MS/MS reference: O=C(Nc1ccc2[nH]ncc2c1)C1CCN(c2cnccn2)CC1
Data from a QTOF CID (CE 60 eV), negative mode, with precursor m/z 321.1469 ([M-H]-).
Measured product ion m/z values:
mass/charge:
94.0415,102.0347,103.0432,105.0462,130.0410,131.0490,132.0565,158.0363
Relative:
43,4,5,11,5,100,30,51
assignment:
C4H4N3-,C7H4N-,-,C6H5N2-,C7H4N3-,-,C7H6N3-,C8H4N3O-
Ion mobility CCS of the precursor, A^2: 184.9
